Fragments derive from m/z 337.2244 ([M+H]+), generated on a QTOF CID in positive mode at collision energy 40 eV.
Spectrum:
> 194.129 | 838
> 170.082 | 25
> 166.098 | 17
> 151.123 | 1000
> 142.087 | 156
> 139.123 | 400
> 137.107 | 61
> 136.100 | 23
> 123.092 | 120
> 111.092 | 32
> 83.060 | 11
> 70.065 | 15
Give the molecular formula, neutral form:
C17H28N4O3
Substructures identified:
ester, methoxy, urea, piperidine, pyrazole
What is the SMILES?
CCc1nn(C)c(CC)c1CNC(=O)N1CCCC(C(=O)OC)C1
